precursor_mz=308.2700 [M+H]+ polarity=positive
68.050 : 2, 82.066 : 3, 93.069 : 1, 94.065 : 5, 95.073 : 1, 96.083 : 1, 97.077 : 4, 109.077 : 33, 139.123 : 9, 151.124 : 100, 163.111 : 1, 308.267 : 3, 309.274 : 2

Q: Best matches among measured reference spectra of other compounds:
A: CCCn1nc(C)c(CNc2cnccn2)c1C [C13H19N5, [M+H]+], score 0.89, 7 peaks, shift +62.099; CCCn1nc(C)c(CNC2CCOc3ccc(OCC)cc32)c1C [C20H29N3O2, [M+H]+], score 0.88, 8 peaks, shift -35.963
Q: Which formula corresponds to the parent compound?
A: C18H33N3O
Q: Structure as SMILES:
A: CCCn1nc(C)c(CNCC2CCOC2C(C)(C)C)c1C
Q: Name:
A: {[(2S,3R)-2-tert-butyloxolan-3-yl]methyl}[(3,5-dimethyl-1-propyl-1H-pyrazol-4-yl)methyl]amine
Q: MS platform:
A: Bruker timsTOF Pro 2
Q: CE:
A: 20/40/60 eV combined
Q: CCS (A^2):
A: 248.4
